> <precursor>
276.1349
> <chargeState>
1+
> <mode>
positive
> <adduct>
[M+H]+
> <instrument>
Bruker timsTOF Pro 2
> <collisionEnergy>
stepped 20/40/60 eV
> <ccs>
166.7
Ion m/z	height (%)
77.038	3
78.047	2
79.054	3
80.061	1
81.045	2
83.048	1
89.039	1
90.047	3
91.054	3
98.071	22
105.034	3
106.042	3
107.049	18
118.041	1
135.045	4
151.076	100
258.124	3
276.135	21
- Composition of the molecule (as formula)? C14H17N3O3
- Elucidated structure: COc1ccc(CC(=O)Nc2ccn(C)n2)cc1OC
